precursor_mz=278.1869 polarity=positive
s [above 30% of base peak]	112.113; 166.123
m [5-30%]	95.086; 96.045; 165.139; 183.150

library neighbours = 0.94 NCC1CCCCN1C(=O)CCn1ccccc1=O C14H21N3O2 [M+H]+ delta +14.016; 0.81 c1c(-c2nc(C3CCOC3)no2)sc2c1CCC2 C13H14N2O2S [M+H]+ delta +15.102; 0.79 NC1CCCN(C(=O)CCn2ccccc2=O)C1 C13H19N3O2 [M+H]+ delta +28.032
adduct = [M+H]+
formula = C15H23N3O2
fragments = 183.150 C10H19N2O+; 166.123 C10H16NO+; 165.139 C10H17N2+; 112.113 C7H14N+; 96.045 C5H6NO+; 95.086 C7H11+
smiles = CC1CCCN(C(=O)CCn2ccccc2=O)C1CN
name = 1-{3-[2-(aminomethyl)-3-methylpiperidin-1-yl]-3-oxopropyl}-1,2-dihydropyridin-2-one
instrument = Bruker timsTOF Pro 2
collision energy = 40 eV
ccs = 159.9
